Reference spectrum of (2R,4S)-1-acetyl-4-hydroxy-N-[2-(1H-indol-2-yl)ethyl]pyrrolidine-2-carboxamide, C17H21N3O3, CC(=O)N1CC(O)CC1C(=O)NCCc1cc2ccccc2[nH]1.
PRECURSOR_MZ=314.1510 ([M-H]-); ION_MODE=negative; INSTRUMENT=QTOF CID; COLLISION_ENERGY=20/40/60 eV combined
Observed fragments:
130.067   70 [C9H8N-]
142.066   14 [C10H8N-]
159.093   14 [C10H11N2-]
171.078   14 [C7H11N2O3-]
254.130   5 [C15H16N3O-]
272.140   100 [C15H18N3O2-]
314.151   60 [C17H20N3O3-]
